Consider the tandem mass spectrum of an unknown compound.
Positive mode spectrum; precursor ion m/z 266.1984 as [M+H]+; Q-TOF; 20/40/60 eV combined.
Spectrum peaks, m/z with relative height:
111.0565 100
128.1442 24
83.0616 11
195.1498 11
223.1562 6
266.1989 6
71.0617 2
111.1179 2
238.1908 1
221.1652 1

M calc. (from [M+H]+): 266.1984 - 1.0073 = 265.1911 Da
Of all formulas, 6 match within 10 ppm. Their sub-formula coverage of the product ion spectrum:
C10H24FN5O2 -1.1 ppm, 29%
C11H28N3O2P -3.0 ppm, 23%
C13H23N5O +3.3 ppm, 100%
Note: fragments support C13H23N5O best. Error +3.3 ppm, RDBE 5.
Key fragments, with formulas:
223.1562 C11H19N4O+, loss of C2H5N
128.1442 C8H18N+, loss of C5H6N4O
Bond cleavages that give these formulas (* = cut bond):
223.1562 *n1cc(C(=O)NCCCC2CCCC2)nn1
128.1442 *NCCCC1CCCC1
Conclusion: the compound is NCCn1cc(C(=O)NCCCC2CCCC2)nn1, formula C13H23N5O.
